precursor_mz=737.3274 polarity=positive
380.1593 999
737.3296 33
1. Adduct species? [2M+Na]+
2. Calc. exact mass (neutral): 357.1689
3. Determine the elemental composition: C19H23N3O4
4. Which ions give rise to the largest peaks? 380.1593 C19H23N3NaO4+
5. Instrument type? Bruker timsTOF Pro 2
6. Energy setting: 20 eV
7. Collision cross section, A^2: 266.6
